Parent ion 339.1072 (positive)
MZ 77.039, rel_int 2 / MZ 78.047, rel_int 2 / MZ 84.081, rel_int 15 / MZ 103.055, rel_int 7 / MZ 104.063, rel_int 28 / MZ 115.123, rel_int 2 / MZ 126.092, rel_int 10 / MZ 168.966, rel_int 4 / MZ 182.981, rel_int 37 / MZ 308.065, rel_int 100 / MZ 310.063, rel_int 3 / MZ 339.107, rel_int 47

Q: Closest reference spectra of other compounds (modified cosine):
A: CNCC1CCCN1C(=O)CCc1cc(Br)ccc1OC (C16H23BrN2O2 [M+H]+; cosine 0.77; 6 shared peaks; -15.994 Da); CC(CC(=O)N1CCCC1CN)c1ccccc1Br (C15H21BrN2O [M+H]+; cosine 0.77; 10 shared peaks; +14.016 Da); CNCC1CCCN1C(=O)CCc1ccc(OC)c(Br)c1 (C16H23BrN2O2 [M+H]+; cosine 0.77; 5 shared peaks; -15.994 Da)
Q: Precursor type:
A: [M+H]+
Q: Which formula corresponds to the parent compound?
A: C16H23BrN2O
Q: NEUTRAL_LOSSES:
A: CH5N (methylamine) to 308.065
Q: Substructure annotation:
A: amide, secondary amine, benzene ring, pyrrolidine, aryl bromide
Q: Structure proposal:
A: CNCC1CCCN1C(=O)CC(C)c1ccccc1Br
Q: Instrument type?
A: Bruker timsTOF Pro 2
Q: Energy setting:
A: 20/40/60 eV combined
Q: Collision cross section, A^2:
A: 164.8
